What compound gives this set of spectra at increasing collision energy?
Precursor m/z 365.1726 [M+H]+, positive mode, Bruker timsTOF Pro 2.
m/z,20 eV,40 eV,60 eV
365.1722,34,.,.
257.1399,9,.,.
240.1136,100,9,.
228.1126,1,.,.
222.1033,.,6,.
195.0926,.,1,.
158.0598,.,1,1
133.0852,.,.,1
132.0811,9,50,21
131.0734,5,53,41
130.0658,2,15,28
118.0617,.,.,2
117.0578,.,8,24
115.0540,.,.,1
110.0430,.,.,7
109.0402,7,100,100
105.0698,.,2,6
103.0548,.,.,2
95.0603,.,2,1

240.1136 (C14H14N3O+) dominates at low energy and 109.0402 (C5H5N2O+) at high energy.
fragments: 240.1136 C14H14N3O+; 132.0811 C9H10N+; 131.0734 C9H9N+; 130.0658 C9H8N+; 117.0578 C8H7N+; 109.0402 C5H5N2O+
formula: C19H20N6O2
smiles: Cc1cc(C(=O)NCc2ccc3c(c2)CN(C(=O)c2cc(C)n[nH]2)C3)[nH]n1
